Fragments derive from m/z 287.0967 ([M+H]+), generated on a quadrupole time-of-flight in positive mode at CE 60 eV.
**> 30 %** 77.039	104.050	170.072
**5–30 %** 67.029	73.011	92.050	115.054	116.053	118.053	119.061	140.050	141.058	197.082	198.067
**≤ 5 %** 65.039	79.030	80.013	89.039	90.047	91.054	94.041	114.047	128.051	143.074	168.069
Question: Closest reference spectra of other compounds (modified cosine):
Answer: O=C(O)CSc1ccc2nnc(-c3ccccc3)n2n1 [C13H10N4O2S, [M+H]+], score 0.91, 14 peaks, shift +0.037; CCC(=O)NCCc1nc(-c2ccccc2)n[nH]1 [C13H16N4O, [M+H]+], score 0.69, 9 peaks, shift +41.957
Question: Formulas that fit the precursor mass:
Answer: C14H20ClO2P (+1.7 ppm), C8H13F3N4O4 (+1.9 ppm), C14H14N4OS (+2.1 ppm); 38 CHNOPSFCl formulas within 10 ppm
Question: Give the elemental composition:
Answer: C14H14N4OS
Question: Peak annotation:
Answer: 197.082 C11H9N4+; 77.039 C6H5+; 73.011 C3H5S+
Question: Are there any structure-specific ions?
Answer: 77.039 = phenyl
Question: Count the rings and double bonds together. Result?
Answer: 10
Question: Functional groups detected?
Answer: alcohol; thioether; benzene ring
Question: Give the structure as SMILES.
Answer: CC(CO)Sc1ccc2nnc(-c3ccccc3)n2n1
Question: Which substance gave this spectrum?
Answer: 2-({3-phenyl-[1,2,4]triazolo[4,3-b]pyridazin-6-yl}sulfanyl)propan-1-ol
